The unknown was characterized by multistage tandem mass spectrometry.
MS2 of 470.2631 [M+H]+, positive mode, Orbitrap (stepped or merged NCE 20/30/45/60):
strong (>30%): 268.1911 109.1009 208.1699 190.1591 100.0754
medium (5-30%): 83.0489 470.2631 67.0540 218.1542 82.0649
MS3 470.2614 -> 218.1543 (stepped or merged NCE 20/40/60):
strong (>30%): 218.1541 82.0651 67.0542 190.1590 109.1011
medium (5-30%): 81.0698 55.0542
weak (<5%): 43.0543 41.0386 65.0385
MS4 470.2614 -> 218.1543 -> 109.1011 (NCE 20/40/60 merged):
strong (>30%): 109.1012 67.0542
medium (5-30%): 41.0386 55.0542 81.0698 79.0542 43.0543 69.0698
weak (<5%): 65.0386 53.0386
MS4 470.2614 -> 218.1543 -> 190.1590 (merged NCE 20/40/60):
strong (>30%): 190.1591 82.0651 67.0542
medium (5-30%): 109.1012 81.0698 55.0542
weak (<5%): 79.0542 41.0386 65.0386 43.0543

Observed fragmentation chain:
C24H35F3N3O3+ -(C10H15F3N2O2)-> C14H20NO+ -(C6H7NO)-> C8H13+
C24H35F3N3O3+ -(C10H15F3N2O2)-> C14H20NO+ -(CO)-> C13H20N+
Which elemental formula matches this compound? C24H34F3N3O3
Chemical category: Amino acids, peptides, and analogues
SMILES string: COC1COCCC1NC1CCC(C(=O)N2CCc3ncc(C(F)(F)F)cc3C2)(C(C)C)C1
